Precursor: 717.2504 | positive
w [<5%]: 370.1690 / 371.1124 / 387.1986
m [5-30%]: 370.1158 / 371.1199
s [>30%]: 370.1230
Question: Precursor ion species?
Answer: [2M+Na]+
Question: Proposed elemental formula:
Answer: C17H21N3O3S
Question: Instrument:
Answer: Bruker timsTOF Pro 2
Question: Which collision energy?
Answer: 20 eV
Question: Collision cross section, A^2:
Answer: 270.4
